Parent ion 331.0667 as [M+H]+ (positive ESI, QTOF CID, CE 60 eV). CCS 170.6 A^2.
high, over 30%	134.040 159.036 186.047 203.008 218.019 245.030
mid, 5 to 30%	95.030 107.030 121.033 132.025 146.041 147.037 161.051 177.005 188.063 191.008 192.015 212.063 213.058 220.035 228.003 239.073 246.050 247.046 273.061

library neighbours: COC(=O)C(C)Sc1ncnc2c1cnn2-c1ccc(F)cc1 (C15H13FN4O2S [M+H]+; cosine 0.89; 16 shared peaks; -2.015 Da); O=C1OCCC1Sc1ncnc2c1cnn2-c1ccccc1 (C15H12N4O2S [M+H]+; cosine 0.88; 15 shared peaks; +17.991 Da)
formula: C15H11FN4O2S
precursor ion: C15H12FN4O2S+
fragments: 273.061 C13H10FN4S+, 247.046 C11H8FN4S+, 245.030 C11H6FN4S+, 213.058 C11H6FN4+, 95.030 C6H4F+
smiles: O=C1OCCC1Sc1ncnc2c1cnn2-c1ccc(F)cc1
name: 3-{[1-(4-fluorophenyl)-1H-pyrazolo[3,4-d]pyrimidin-4-yl]sulfanyl}oxolan-2-one
